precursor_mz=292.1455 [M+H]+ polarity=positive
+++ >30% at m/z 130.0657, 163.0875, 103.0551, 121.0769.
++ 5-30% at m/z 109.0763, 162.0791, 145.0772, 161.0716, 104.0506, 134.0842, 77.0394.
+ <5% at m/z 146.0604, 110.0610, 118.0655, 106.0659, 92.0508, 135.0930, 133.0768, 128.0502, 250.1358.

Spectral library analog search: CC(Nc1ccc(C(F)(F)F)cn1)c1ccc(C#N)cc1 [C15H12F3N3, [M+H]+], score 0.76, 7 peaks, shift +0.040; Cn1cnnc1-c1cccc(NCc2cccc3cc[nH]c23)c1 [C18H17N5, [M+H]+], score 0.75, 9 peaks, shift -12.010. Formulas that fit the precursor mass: C8H18FN9S (-2.6 ppm), C10H21F4N3S (-3.5 ppm), C18H17N3O (+3.6 ppm); 20 CHNOPSFCl formulas within 10 ppm. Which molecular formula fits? C18H17N3O. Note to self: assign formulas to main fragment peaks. 163.0875 C9H11N2O+, 162.0791 C9H10N2O+, 161.0716 C9H9N2O+, 145.0772 C9H9N2+, 130.0657 C9H8N+, 121.0769 C7H9N2+, 104.0506 C7H6N+, 103.0551 C8H7+. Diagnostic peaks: 77.0394 = phenyl. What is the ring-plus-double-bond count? 12. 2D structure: CC(Nc1ccc2c(c1)NC(=O)CC2)c1cccc(C#N)c1. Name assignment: 3-{1-[(2-oxo-1,2,3,4-tetrahydroquinolin-7-yl)amino]ethyl}benzonitrile. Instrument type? Bruker timsTOF Pro 2. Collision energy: 40 eV.
